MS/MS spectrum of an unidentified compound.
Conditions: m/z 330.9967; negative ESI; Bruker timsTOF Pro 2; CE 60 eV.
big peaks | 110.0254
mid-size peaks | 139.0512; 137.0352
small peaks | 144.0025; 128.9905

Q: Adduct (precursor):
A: [M-H]-
Q: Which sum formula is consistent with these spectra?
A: C12H10ClFN2O4S
Q: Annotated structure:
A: O=C1NC(=O)C2CN(S(=O)(=O)c3cc(F)cc(Cl)c3)CC12
Q: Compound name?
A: (3aR,6aS)-5-(3-chloro-5-fluorobenzenesulfonyl)-octahydropyrrolo[3,4-c]pyrrole-1,3-dione
